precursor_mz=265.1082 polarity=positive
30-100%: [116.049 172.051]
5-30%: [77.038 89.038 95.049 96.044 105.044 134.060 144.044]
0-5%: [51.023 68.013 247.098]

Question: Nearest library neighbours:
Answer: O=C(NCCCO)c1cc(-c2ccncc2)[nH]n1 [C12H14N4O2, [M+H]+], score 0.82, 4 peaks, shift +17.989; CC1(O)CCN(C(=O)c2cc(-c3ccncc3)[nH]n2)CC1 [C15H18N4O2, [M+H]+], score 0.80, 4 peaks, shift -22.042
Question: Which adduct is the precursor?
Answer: [M+H]+
Question: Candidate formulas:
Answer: C15H12N4O (-0.7 ppm), C15H20S2 (+1.1 ppm), C7H14ClFN8 (-1.8 ppm), C12H21FOS2 (-3.3 ppm), C14H16O5 (+4.4 ppm); 10 CHNOPSFCl formulas within 5 ppm
Question: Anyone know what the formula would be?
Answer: C15H12N4O
Question: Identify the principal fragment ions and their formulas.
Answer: 247.098 C15H11N4+, 172.051 C9H6N3O+, 77.038 C6H5+
Question: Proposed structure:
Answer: O=C(Nc1ccccc1)c1cn[nH]c1-c1ccccn1
Question: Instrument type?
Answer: Orbitrap ID-X
Question: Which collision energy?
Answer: NCE 60%
